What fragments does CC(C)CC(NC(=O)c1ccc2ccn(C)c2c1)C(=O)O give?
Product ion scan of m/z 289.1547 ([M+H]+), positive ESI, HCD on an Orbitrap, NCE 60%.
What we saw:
95.049 ... 41 / 103.054 ... 256 / 106.065 ... 82 / 128.049 ... 55 / 130.065 ... 999 / 134.060 ... 44 / 146.060 ... 38 / 148.075 ... 322 / 158.060 ... 952 / 158.071 ... 222
